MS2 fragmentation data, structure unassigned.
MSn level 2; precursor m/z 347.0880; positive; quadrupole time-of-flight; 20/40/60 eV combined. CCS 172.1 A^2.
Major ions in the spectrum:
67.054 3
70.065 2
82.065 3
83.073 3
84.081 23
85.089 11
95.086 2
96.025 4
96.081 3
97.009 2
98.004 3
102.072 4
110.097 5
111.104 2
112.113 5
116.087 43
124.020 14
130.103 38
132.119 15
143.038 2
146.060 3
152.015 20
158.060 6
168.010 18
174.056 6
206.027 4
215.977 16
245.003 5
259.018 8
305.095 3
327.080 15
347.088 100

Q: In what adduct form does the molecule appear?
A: [M+H]+
Q: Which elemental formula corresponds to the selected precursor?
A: C14H17F2N2O4S+
Q: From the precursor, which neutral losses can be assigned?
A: FH (hydrogen fluoride) to 327.080
Q: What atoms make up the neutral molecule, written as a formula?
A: C14H16F2N2O4S
Q: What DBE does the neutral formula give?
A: 7
Q: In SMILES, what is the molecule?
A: O=c1[nH]c2cc(F)c(S(=O)(=O)N3CCCC(CCF)C3)cc2o1
